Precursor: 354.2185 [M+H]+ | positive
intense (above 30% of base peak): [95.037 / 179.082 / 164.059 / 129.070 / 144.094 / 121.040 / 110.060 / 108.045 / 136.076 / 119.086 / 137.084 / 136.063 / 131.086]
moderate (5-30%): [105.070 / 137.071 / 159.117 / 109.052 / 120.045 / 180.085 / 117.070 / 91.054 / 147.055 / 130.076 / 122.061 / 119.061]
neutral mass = 353.2103
formula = C21H27N3O2
name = 2-(2,6-dimethylphenyl)-N-[1-(3-methoxypyridin-4-yl)ethyl]pyrrolidine-1-carboxamide
smiles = COc1cnccc1C(C)NC(=O)N1CCCC1c1c(C)cccc1C
instrument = Bruker timsTOF Pro 2
collision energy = 60 eV
ccs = 190.3
